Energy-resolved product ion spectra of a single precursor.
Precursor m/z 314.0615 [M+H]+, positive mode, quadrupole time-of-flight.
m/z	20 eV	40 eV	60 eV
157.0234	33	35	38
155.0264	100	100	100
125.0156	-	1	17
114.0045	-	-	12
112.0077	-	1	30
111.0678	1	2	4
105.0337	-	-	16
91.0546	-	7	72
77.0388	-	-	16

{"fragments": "155.0264 C8H8ClO+; 125.0156 C7H6Cl+; 105.0337 C7H5O+; 91.0546 C7H7+; 77.0388 C6H5+", "formula": "C14H16ClNO3S", "smiles": "COc1ccc(CS(=O)Cc2nc(C)c(C)o2)c(Cl)c1", "name": "2-{[(2-chloro-4-methoxyphenyl)methanesulfinyl]methyl}-4,5-dimethyl-1,3-oxazole"}
